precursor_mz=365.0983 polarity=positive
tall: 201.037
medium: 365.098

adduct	[M+H]+
neutral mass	364.0904
formula	C14H18F2N2O5S
smiles	COc1ccc(C(=O)N2CCN(S(C)(=O)=O)CC2)cc1OC(F)F
instrument	Bruker timsTOF Pro 2
collision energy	20 eV
ccs	178.1
